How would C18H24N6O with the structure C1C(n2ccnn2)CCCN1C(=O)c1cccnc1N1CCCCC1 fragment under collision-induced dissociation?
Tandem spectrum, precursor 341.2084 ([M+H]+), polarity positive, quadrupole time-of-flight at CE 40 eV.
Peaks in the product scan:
133.077:7 135.056:3 147.056:2 147.093:2 161.072:34 171.093:14 189.103:100
CCS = 174.3
